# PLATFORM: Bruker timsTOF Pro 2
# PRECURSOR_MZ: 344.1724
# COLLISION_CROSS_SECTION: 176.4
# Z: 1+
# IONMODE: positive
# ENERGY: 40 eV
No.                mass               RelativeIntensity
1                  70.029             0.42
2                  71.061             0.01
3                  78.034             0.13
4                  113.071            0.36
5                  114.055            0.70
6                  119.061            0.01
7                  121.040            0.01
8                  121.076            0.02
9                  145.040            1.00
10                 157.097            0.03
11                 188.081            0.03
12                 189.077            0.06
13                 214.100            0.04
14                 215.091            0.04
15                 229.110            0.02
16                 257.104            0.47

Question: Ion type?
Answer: [M+H]+
Question: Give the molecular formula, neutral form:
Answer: C17H21N5O3
Question: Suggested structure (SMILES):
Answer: O=C(N1CCOCC1)N1CCN(c2cc(=O)n3ccccc3n2)CC1
